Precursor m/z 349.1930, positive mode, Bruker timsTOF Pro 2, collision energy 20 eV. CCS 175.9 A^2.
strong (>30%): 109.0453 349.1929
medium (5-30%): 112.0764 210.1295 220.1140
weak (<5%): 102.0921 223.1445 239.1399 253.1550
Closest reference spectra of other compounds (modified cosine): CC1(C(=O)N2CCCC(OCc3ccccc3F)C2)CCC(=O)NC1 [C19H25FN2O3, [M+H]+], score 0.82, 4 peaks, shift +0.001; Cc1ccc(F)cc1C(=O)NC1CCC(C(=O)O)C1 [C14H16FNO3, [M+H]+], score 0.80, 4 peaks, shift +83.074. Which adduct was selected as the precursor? [M+H]+. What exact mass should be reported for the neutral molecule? 348.1849. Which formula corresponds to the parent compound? C19H25FN2O3. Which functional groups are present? amide; lactam; benzene ring; piperidine; aryl fluoride. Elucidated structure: CC1CC(=O)NC(C(=O)N2CCC(OCc3ccc(F)cc3)CC2)C1.
